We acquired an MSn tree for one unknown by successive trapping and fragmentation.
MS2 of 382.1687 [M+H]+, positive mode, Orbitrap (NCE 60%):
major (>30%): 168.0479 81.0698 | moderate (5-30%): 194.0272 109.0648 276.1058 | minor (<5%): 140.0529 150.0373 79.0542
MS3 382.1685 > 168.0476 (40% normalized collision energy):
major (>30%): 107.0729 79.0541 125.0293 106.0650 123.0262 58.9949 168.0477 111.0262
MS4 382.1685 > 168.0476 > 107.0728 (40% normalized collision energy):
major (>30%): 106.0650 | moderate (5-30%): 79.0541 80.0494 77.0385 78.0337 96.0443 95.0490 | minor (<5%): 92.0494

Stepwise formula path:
C19H28NO5S+ -(C11H18O4)-> C8H10NOS+ -(CHOS)-> C7H9N+
Molecular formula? C19H27NO5S. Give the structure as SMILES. CCc1c(C)sc(NC(=O)C2CCCCC2C(=O)O)c1C(=O)OC(C)C.
